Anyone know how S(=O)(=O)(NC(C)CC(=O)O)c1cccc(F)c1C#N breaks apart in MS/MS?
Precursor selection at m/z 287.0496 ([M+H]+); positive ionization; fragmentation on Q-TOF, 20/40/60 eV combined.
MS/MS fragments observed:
90.0336	5
100.0184	12	C7H2N+
120.0252	30	C7H3FN+
138.0356	12
148.0312	15
183.9870	15	C7H3FNO2S+
201.0136	100	C7H6FN2O2S+
203.0095	7
287.0506	11	C11H12FN2O4S+
CCS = 153.1
